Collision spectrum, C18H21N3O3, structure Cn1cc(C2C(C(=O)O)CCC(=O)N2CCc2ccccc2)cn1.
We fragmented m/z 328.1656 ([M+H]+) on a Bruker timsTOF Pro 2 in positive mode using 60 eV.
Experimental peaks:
**Tall** 77.039 / 79.055 / 103.054 / 105.070
**Medium** 80.050 / 93.057 / 94.065 / 95.061 / 106.053 / 109.077 / 119.061 / 121.077
